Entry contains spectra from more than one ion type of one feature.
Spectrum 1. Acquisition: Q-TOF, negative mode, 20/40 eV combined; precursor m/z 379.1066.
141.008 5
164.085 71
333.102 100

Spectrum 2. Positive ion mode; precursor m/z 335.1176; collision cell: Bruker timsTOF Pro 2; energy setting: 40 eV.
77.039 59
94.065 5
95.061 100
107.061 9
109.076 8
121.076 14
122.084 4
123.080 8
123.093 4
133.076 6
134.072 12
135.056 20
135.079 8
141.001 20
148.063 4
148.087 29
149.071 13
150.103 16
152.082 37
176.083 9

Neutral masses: 334.1084 from 379.1066 as [M+HCOO]-; 334.1103 from 335.1176 as [M+H]+.
Molecular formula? C15H18N4O3S
Annotate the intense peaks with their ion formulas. from the [M+HCOO]- precursor, 333.102 C15H17N4O3S-
Identify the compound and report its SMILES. c1(C2CN(S(=O)(=O)c3ccccc3)CC2C(N)=O)cnn(C)c1
